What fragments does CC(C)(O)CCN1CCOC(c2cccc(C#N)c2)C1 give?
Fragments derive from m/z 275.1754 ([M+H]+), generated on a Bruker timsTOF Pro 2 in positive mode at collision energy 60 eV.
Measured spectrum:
| Product m/z | norm. int. |
| :-: | :-: |
| 103.055 | 0.49 |
| 116.050 | 1.00 |
| 127.055 | 0.23 |
| 128.051 | 0.28 |
| 130.066 | 0.22 |
| 142.055 | 0.22 |
| 143.063 | 0.21 |
| 155.061 | 0.38 |
